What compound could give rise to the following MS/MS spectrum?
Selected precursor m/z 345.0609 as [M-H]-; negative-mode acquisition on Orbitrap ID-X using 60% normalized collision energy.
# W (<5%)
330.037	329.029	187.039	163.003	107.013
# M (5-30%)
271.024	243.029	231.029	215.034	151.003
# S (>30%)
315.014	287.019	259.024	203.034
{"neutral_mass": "346.0689", "precursor_ion": "C17H13O8-", "fragments": "315.014 C15H7O8-, 287.019 C14H7O7-, 271.024 C14H7O6-", "diagnostic_ions": "151.003 = flavonoid A-ring RDA ion (1,3A-)", "formula": "C17H14O8", "rdbe": "11", "class": "Phenylpropanoids and polyketides > Flavonoids", "np_class": "Shikimates and Phenylpropanoids; Flavonoids", "groups": "phenol; methoxy; benzene ring", "smiles": "COc1cc(-c2oc3cc(O)cc(O)c3c(=O)c2O)cc(OC)c1O", "name": "Syringetin", "reported_from": "Pinus halepensis, Pinus brutia"}
